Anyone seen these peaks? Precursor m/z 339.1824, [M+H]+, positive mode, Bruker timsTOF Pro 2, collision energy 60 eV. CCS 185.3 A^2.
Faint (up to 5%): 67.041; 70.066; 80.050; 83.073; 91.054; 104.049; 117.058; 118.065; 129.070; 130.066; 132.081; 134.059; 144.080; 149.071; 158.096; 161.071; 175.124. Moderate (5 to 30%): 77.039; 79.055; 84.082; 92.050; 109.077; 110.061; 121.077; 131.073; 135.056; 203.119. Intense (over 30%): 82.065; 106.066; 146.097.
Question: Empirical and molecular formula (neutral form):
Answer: C19H22N4O2
Question: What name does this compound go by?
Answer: (2S)-N-(6-methylpyridin-2-yl)-1-[(phenylcarbamoyl)methyl]pyrrolidine-2-carboxamide
Question: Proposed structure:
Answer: Cc1cccc(NC(=O)C2CCCN2CC(=O)Nc2ccccc2)n1
